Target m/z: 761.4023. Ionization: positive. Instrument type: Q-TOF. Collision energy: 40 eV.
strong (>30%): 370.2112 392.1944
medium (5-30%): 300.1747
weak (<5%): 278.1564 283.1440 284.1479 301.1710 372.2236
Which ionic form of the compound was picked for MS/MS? [2M+Na]+. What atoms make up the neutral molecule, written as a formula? C21H27N3O3. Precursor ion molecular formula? C42H54N6NaO6+. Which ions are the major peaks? 392.1944 C21H27N3NaO3+. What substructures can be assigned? amide, benzene ring, piperidine. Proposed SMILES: Cc1nc(C(=O)N2CCCC(CNC(=O)C(C)C)C2)c(-c2ccccc2)o1.
